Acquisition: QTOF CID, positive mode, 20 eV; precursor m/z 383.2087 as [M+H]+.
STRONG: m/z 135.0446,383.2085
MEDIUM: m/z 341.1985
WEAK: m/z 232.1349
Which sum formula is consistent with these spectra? C21H26N4O3. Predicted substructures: amide; methoxy; benzene ring; pyrimidine. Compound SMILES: COc1ccccc1C(=O)N1CCCC(N(Cc2cncnc2)C(C)=O)CC1.
